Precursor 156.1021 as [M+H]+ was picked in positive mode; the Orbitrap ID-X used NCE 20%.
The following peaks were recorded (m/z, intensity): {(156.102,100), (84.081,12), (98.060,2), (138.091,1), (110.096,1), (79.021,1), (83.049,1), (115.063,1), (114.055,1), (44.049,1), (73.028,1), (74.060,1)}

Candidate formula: C8H13NO2. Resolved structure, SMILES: N1(C)C2CC(O)CC1C1OC12. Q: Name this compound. Scopine. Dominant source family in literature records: Solanaceae.
